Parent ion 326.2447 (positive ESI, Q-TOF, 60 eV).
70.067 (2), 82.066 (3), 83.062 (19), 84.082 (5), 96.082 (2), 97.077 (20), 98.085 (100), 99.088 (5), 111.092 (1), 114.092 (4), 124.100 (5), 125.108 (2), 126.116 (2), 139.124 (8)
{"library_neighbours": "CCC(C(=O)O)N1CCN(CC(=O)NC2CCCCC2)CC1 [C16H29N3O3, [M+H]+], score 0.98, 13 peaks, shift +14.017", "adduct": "[M+H]+", "neutral_mass": "325.2365", "candidate_formulas": "C17H31N3O3 (+2.7 ppm), C12H32ClN7O (+5.3 ppm), C17H31F4N (-5.7 ppm); 12 CHNOPSFCl formulas within 10 ppm", "formula": "C17H31N3O3", "groups": "carboxylic acid; amide; tertiary amine; piperazine", "smiles": "CCC(C(=O)O)N1CCN(CC(=O)NC2CCCC(C)C2)CC1", "name": "2-(4-{[(3-methylcyclohexyl)carbamoyl]methyl}piperazin-1-yl)butanoic acid"}
